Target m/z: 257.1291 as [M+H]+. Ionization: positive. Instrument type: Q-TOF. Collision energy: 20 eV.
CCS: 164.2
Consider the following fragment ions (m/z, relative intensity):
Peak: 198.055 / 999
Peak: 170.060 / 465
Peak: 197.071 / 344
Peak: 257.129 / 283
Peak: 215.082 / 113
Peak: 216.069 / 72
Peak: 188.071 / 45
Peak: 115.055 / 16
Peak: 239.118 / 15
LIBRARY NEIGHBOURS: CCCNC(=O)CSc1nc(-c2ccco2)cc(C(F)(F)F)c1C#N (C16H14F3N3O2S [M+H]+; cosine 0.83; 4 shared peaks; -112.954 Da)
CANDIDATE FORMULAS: C7H18ClFN6O (+1.4 ppm), C15H16N2O2 (+2.5 ppm), C10H17ClN6 (+5.9 ppm), C10H22FO4P (-8.4 ppm); 18 CHNOPSFCl formulas within 10 ppm
FORMULA: C15H16N2O2
SMILES: CC(C)NC(=O)c1ccc(Oc2ccccc2)cn1
